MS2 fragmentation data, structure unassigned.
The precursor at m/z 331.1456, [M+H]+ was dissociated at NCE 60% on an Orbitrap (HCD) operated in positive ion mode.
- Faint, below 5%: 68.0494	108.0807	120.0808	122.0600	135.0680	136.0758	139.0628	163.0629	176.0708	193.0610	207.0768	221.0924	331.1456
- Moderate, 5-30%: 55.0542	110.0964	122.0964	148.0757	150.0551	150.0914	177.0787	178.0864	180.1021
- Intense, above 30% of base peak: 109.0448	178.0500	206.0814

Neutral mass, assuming [M+H]+: 331.1456 - 1.0073 = 330.1383 Da.
Taking C18H19FN2O3 from the 28 candidates at 5 ppm (+1.1 ppm error, RDBE 10).
Sub-formulas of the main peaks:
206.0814 C11H12NO3+, loss of C7H8FN
178.0864 C10H12NO2+, loss of C8H8FNO
178.0500 C9H8NO3+, loss of C9H12FN
150.0551 C8H8NO2+, loss of C10H12FNO
148.0757 C9H10NO+, loss of C9H10FNO2
122.0964 C8H12N+, loss of C10H8FNO3
109.0448 C7H6F+, loss of C11H14N2O3; fluorobenzyl
Note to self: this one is COc1cc(=O)n2c(c1C(=O)NCc1ccc(F)cc1)CCCC2, C18H19FN2O3.
